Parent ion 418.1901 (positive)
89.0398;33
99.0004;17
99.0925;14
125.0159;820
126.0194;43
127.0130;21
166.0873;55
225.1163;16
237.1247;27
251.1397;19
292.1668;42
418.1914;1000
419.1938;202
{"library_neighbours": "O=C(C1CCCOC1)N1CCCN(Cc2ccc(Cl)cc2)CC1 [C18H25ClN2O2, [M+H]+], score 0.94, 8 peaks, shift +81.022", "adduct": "[M+H]+", "formula": "C22H28ClN3O3", "fragments": "166.0873 C9H12NO2+; 125.0159 C7H6Cl+; 89.0398 C7H5+", "diagnostic_ions": "125.0159 = chlorobenzyl", "name": "2-(2-{4-[(4-chlorophenyl)methyl]-1,4-diazepan-1-yl}-2-oxoethyl)-octahydro-1H-isoindole-1,3-dione", "smiles": "O=C(CN1C(=O)C2CCCCC2C1=O)N1CCCN(Cc2ccc(Cl)cc2)CC1", "instrument": "Bruker timsTOF Pro 2", "collision_energy": "20/40/60 eV combined", "ccs": "197.3"}
